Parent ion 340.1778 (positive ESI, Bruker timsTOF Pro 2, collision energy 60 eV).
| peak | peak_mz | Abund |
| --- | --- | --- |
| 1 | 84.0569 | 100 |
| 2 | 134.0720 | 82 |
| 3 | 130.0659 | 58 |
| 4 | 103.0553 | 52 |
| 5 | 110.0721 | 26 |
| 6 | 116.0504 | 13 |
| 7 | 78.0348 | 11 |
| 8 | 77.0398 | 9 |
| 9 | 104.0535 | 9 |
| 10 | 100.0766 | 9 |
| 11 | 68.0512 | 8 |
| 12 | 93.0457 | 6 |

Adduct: [M+H]+
Candidate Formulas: C12H27Cl2N7 (+0.1 ppm), C13H24F3N5S (+0.2 ppm), C18H21N5O2 (+2.9 ppm), C12H23F2N5O4 (-3.8 ppm), C13H22ClN9 (+5.5 ppm); 32 CHNOPSFCl formulas within 10 ppm
Formula: C18H21N5O2
Fragments: 134.0720 C7H8N3+, 130.0659 C9H8N+, 110.0721 C5H8N3+, 103.0553 C8H7+, 84.0569 C3H6N3+
Smiles: C1(c2nc(C)n[nH]2)CC(OC)CN1C(=O)CCc1ccc(C#N)cc1
Name: 4-{3-[(2S,4R)-4-methoxy-2-(3-methyl-1H-1,2,4-triazol-5-yl)pyrrolidin-1-yl]-3-oxopropyl}benzonitrile
